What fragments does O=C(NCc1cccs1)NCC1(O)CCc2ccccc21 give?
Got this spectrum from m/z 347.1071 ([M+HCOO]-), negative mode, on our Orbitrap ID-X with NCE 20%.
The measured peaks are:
tall: 44.9977 | medium: 188.0712,301.1017
